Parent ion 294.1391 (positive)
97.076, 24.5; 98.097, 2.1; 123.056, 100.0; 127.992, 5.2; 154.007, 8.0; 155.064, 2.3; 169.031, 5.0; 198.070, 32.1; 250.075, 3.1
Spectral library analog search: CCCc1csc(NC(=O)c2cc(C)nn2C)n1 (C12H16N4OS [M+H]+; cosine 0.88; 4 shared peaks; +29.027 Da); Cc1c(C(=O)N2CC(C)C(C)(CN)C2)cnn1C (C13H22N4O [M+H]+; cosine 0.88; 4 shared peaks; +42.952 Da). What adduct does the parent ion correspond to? [M+H]+. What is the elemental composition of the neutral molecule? C13H19N5OS. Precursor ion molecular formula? C13H20N5OS+. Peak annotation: 198.070 C8H12N3OS+; 169.031 C6H7N3OS+; 127.992 C3H2N3OS+; 123.056 C6H7N2O+; 97.076 C5H9N2+. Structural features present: amide, pyrazole. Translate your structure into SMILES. CCC(CC)c1nnc(NC(=O)c2cc(C)nn2C)s1. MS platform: Bruker timsTOF Pro 2. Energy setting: 40 eV. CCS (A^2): 173.5.
